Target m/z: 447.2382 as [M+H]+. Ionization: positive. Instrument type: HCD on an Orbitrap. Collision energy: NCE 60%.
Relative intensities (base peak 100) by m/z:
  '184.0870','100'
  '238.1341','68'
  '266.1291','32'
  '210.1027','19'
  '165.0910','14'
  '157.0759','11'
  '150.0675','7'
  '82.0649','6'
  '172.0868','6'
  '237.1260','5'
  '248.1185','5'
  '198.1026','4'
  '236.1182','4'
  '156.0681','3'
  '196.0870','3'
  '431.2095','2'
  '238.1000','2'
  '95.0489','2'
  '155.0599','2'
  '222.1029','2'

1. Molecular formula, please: C26H30N4O3
2. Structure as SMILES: O(C)c1cc(CCNC(=O)C2CCN(c3ccc(-c4ccccc4)nn3)CC2)ccc1OC
